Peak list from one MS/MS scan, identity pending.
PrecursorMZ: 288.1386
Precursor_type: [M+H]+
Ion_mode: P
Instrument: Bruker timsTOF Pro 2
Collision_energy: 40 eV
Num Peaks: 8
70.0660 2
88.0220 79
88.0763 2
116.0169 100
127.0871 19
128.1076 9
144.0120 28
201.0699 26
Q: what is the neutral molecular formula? C12H21N3O3S. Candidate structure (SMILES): CC(CNC(=O)CN1CSCC1=O)N1CCOCC1.
